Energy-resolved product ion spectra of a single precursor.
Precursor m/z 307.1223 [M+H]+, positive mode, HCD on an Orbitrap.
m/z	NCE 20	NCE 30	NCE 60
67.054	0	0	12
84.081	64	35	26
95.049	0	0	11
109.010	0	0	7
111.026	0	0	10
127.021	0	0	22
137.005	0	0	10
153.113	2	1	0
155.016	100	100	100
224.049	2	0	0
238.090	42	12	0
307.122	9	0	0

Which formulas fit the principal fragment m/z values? 238.090 C12H16NO2S+; 155.016 C7H7O2S+; 127.021 C6H7OS+; 111.026 C6H7S+; 84.081 C5H10N+; 67.054 C5H7+
Candidate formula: C14H18N4O2S
Give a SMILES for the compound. Cc1sc(C(=O)O)cc1CN1CCCC(n2cncn2)C1
